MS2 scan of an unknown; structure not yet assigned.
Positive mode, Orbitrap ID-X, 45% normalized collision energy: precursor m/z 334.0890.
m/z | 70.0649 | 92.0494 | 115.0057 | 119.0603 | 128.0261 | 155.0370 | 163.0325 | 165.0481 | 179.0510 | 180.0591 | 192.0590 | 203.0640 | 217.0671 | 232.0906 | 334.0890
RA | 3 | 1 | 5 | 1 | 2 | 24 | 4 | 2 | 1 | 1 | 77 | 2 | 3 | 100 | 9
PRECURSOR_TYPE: [M+H]+
From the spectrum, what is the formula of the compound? C15H16ClN5S
Functional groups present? aniline nitrogen, thiophene, pyrazole, pyrimidine, aryl chloride
Suggested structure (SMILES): Cc1sc2ncnc(N3CC(Cn4cc(Cl)cn4)C3)c2c1C
What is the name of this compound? 4-chloro-1-[(1-{5,6-dimethylthieno[2,3-d]pyrimidin-4-yl}azetidin-3-yl)methyl]-1H-pyrazole
